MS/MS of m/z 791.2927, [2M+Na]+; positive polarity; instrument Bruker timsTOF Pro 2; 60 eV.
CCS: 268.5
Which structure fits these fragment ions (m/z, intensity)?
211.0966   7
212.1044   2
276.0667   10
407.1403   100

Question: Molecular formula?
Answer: C21H24N2O3S
Question: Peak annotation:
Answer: 407.1403 C21H24N2NaO3S+, 276.0667 C12H15NNaO3S+
Question: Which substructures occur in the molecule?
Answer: amide, aniline nitrogen, sulfonamide, benzene ring
Question: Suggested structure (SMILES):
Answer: CC(=O)N1CCc2ccc(S(=O)(=O)N3c4ccccc4CC3C)cc2CC1
